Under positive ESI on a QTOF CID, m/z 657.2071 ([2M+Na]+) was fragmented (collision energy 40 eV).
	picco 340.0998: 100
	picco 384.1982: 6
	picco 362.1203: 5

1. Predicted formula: C17H19NO3S
